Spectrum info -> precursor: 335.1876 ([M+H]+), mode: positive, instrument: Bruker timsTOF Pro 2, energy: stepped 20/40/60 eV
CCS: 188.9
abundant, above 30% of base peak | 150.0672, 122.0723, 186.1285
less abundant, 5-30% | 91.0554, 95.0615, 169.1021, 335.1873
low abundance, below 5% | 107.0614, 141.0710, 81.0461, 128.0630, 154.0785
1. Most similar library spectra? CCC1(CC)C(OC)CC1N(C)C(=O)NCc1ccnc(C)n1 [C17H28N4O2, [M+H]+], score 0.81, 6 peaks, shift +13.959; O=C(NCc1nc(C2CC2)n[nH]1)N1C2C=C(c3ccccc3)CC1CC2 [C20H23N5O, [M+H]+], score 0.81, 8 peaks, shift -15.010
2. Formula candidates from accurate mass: C9H25ClF2N8O (-1.4 ppm), C20H22N4O (+2.9 ppm), C17H26N4OS (-7.2 ppm), C17H28F2O2S (+7.5 ppm); 31 CHNOPSFCl formulas within 10 ppm
3. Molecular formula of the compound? C20H22N4O
4. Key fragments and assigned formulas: 186.1285 C13H16N+, 150.0672 C7H8N3O+, 122.0723 C6H8N3+
5. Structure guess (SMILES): Cc1nccc(CNC(=O)N2C3C=C(c4ccccc4)CC2CC3)n1
